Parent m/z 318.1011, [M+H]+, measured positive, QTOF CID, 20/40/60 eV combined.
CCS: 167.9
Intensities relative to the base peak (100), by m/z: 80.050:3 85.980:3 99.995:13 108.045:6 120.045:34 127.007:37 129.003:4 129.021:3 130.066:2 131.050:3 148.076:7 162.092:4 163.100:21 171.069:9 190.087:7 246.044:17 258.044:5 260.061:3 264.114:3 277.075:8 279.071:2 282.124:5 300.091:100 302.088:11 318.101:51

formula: C16H16ClN3O2
smiles: Cc1ncc(Cl)c(C(=O)N2CC(C)(C)Oc3ccccc32)n1
